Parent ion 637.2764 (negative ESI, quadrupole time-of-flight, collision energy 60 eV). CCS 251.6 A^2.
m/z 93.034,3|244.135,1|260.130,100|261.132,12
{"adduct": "[2M-H]-", "neutral_mass": "319.1420", "formula": "C17H21NO5", "precursor_ion": "C34H41N2O10-", "fragments": "260.130 C15H18NO3-", "rdbe": "8", "groups": "carboxylic acid, amide, benzene ring", "smiles": "CC1(NC(=O)c2ccc(OCC(=O)O)cc2)CCOC1C1CC1", "name": "2-{4-[(2-cyclopropyl-3-methyloxolan-3-yl)carbamoyl]phenoxy}acetic acid"}
